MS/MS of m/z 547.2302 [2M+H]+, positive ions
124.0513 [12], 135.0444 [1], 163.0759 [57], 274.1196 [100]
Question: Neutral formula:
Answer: C14H15N3O3
Question: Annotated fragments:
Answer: 274.1196 C14H16N3O3+; 163.0759 C10H11O2+; 124.0513 C5H6N3O+
Question: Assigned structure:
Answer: Oc1cc(NCc2ccc3c(c2)OCCCO3)ncn1
Question: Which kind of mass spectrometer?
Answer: Bruker timsTOF Pro 2
Question: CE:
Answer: 40 eV
Question: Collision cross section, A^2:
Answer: 215.9
